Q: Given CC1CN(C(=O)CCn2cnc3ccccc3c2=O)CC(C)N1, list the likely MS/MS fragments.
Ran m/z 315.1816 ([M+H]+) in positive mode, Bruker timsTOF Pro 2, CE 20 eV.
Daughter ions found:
mz,intensity,formula
147.0562,12,C8H7N2O+
169.1342,38,C9H17N2O+
201.0663,100,C11H9N2O2+
297.1719,5,C17H21N4O+
315.1819,61,C17H23N4O2+
CCS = 171.6
